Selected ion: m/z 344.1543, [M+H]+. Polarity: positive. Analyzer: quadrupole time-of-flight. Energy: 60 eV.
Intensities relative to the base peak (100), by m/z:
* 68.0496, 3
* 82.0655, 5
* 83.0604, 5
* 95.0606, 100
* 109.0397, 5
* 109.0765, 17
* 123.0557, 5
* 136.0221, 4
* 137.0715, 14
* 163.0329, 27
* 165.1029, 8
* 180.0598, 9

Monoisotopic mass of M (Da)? 343.1467
Peak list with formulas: 180.0598 C8H10N3S+; 163.0329 C8H7N2S+; 137.0715 C7H9N2O+; 109.0765 C6H9N2+; 95.0606 C5H7N2+
Fragment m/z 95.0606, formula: C5H7N2+
Product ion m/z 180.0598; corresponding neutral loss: C9H12N2O
So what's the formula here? C17H21N5OS
Calculate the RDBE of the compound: 10
Chemical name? 2,5-dimethyl-N-[(2R,3S)-2-(1-methyl-1H-pyrazol-4-yl)oxan-3-yl]thieno[2,3-d]pyrimidin-4-amine
Can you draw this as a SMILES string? Cc1nc(NC2CCCOC2c2cnn(C)c2)c2c(C)csc2n1
